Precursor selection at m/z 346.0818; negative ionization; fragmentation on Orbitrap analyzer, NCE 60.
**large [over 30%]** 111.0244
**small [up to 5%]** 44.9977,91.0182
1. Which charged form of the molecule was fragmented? [M+HCOO]-
2. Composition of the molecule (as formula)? C13H11F4N3O
3. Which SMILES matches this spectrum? FC(F)(F)c1cc(NCCOc2ccc(F)cc2)ncn1
